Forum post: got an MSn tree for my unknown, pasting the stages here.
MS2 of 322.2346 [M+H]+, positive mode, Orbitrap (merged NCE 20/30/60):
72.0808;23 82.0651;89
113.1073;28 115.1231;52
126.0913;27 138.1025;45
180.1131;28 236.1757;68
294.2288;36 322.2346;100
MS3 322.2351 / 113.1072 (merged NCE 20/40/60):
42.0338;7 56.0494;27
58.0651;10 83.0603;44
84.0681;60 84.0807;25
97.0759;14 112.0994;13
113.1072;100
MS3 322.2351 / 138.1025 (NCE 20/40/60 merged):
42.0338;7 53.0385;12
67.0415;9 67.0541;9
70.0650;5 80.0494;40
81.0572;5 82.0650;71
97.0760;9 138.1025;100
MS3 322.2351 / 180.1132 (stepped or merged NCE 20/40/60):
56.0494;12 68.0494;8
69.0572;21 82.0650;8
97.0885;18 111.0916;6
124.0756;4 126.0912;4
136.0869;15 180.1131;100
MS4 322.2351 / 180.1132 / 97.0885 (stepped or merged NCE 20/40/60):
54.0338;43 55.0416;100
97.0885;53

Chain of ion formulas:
C15H28N7O+, minus C9H15N5O gives C6H13N2+
1. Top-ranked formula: C15H27N7O
2. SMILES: CCN1CCN(C(=O)CC2CCN(c3nnnn3C)CC2)CC1
